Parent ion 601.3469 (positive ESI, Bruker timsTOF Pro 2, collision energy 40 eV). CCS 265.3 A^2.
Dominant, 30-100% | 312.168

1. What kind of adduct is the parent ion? [2M+Na]+
2. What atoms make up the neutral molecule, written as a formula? C16H23N3O2
3. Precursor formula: C32H46N6NaO4+
